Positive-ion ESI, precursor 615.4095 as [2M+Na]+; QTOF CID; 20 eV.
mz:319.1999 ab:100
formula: C16H28N2O3
